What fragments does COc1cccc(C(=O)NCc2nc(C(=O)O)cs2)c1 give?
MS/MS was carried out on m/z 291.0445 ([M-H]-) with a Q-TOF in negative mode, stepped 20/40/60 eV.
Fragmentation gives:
weak: 163.0087
medium: 132.0460 [C8H6NO-], 159.0309, 174.0558, 191.0009
strong: 111.0023 [C4H3N2S-], 206.0279, 232.0317 [C11H8N2O2S-], 247.0556 [C12H11N2O2S-]
